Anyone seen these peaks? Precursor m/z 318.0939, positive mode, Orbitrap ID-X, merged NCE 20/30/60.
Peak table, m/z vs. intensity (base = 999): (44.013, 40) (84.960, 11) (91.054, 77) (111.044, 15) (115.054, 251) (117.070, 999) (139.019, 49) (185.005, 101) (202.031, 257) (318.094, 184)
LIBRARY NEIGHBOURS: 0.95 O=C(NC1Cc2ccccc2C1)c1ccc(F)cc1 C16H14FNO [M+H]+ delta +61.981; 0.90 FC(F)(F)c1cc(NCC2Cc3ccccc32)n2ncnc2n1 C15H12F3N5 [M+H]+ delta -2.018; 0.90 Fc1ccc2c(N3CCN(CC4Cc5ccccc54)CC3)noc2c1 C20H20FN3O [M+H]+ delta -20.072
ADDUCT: [M+H]+
CANDIDATE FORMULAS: C17H13F2NO3 (+0.9 ppm), C12H11N7O4 (-2.0 ppm), C12H16F5NOS (-2.1 ppm); 31 CHNOPSFCl formulas within 5 ppm
FORMULA: C17H13F2NO3
GROUPS: amide; benzene ring
SMILES: O=C(NC1Cc2ccccc2C1)c1ccc2c(c1)OC(F)(F)O2
